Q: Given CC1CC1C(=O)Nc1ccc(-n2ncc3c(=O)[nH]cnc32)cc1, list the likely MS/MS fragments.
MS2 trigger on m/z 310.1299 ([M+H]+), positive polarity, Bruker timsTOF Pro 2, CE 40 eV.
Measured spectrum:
mz_values = { 226.0731, 173.0826, 83.0491, 201.0776, 228.0878, 199.0619, 255.1248, 171.0672, 184.0506, 156.0554, 146.0713, 174.0667, 172.0502, 225.0752, 134.0723, 158.0715 };
intensity_values = { 100, 75, 70, 39, 30, 28, 21, 21, 21, 12, 10, 8, 7, 5, 5, 5 };
label = ["C11H8N5O+", "", "C5H7O+", "", "C11H10N5O+", "", "", "", "", "", "", "", "", "", "", ""]
